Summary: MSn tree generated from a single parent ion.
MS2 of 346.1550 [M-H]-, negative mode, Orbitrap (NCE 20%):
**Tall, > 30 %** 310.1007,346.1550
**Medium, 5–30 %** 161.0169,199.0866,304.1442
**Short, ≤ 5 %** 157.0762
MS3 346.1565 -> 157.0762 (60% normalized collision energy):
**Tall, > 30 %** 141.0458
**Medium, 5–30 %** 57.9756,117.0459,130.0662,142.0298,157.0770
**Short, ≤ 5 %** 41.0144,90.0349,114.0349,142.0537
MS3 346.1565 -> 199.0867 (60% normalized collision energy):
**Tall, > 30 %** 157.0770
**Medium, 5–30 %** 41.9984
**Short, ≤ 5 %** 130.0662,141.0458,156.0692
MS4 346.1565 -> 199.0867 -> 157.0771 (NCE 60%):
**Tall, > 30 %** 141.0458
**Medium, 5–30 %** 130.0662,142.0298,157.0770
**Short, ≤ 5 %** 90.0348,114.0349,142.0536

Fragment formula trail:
C21H20N3O2- -(C11H11NO2)-> C10H9N2-
C21H20N3O2- -(C9H9NO)-> C12H11N2O- -(C2H2O)-> C10H9N2-
formula	C21H21N3O2
smiles	c1ccccc1C(C)NC(=O)c1cc(NC(C)=O)cc2nc(C)ccc12
name	7-ACETAMIDO-2-METHYL-N-(1-PHENYLETHYL)QUINOLINE-5-CARBOXAMIDE
